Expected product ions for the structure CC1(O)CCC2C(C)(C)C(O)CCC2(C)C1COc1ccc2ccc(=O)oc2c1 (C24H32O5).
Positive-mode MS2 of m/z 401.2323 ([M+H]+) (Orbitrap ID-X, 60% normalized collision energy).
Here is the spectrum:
mid | 95.085 [C7H11+]	105.070 [C8H9+]	107.085 [C8H11+]	109.101 [C8H13+]	119.085 [C9H11+]	133.101 [C10H13+]	147.117 [C11H15+]
high | 163.039 [C9H7O3+]
